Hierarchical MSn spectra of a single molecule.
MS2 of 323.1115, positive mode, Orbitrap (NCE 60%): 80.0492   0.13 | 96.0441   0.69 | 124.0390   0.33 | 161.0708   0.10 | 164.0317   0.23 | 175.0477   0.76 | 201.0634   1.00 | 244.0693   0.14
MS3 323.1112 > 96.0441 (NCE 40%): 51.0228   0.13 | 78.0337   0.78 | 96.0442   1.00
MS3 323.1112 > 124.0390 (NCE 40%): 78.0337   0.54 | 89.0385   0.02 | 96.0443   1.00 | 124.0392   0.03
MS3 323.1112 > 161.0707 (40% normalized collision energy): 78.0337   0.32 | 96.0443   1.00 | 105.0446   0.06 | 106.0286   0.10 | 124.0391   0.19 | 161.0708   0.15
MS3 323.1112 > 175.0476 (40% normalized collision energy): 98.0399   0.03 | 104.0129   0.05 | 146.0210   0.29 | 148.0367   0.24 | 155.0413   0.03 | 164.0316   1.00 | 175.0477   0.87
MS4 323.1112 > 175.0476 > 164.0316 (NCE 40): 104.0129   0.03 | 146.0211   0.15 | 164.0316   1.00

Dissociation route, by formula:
C15H14F3N4O+ -(C6H5F3N2)-> C9H9N2O+
C15H14F3N4O+ -(C8H8N2O)-> C7H6F3N2+
Q: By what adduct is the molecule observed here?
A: [M+H]+
Q: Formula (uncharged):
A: C15H13F3N4O
Q: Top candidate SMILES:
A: O=C(NC1CN(c2cc(C(F)(F)F)ccn2)C1)c1ccccn1
